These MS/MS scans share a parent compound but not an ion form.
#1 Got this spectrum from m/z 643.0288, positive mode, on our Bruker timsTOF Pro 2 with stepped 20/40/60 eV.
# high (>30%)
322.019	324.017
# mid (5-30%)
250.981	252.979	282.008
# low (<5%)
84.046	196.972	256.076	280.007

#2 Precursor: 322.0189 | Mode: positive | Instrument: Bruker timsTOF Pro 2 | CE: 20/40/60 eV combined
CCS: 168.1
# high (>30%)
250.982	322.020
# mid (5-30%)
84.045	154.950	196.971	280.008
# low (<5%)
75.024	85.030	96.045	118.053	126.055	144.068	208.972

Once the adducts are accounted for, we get 321.0108 from 643.0288 as [2M+H]+; 321.0116 from 322.0189 as [M+H]+.
Which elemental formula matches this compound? C13H12BrN3O2. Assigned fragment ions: from the [2M+H]+ precursor, 322.019 C13H13BrN3O2+; 250.981 C10H8BrN2O+; 84.046 C4H6NO+. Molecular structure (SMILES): CC(=O)N1CC(c2nc(-c3ccccc3Br)no2)C1.
